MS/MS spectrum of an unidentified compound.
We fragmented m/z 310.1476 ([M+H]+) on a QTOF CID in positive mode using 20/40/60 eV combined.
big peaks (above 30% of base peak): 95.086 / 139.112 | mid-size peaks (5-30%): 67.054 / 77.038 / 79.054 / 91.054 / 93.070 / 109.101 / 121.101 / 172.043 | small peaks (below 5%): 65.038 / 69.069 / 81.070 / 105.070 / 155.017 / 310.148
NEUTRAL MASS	309.1399
PRECURSOR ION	C16H24NO3S+
FRAGMENTS	139.112 C9H15O+; 95.086 C7H11+; 93.070 C7H9+
DIAGNOSTIC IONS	77.038 = phenyl
FORMULA	C16H23NO3S
RDBE	6
GROUPS	sulfonamide; benzene ring
SMILES	Cc1cccc(S(=O)(=O)NC2CCCC23CCOCC3)c1
